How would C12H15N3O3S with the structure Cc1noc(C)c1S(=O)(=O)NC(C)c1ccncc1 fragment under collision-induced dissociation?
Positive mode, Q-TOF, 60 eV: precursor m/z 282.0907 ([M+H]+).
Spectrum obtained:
#m/z  height (%)  assignment
77.0385  3  C6H5+
78.0342  9  C5H4N+
79.0419  50  C5H5N+
80.0497  100  C5H6N+
93.0577  7  C6H7N+
94.0653  54  C6H8N+
104.0496  8  C7H6N+
106.0527  5  C6H6N2+
106.0654  31  C7H8N+
107.0635  22
121.0764  59  C7H9N2+
CCS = 166.0
